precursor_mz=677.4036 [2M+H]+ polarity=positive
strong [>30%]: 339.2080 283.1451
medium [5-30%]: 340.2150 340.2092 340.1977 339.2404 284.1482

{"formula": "C21H26N2O2", "fragments": "339.2080 C21H27N2O2+, 283.1451 C17H19N2O2+", "smiles": "c1cccc(C2CCN(C(=O)c3ccc(OCC(C)C)nc3)C2C)c1", "instrument": "Bruker timsTOF Pro 2", "collision_energy": "40 eV", "ccs": "267.1"}
